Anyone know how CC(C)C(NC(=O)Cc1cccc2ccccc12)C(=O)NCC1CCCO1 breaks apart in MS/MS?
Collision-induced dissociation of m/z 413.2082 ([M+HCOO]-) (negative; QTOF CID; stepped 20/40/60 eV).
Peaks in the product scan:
# Product m/z	height
115.088	0.065
141.071	0.432
182.070	0.225
199.145	0.126
225.125	0.758
367.203	1.000
